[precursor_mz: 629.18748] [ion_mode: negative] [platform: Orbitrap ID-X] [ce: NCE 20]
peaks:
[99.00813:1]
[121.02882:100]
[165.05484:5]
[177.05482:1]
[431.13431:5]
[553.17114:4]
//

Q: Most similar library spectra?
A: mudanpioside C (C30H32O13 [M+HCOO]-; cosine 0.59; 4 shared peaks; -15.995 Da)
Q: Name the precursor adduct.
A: [M+HCOO]-
Q: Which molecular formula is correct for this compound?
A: C30H32O12
Q: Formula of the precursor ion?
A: C31H33O14-
Q: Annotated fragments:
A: 553.17114 C29H29O11-, 431.13431 C22H23O9-, 165.05484 C9H9O3-, 121.02882 C7H5O2-
Q: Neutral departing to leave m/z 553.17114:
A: C2H4O3
Q: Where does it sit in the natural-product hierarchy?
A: Terpenoids / Monoterpenoids
Q: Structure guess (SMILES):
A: CC12CC3(O)OC(O1)C1(COC(=O)c4ccccc4)C3CC21OC1OC(COC(=O)c2ccccc2)C(O)C(O)C1O
Q: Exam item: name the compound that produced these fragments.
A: Benzoylpaeoniflorin
Q: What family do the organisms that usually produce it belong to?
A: Paeoniaceae
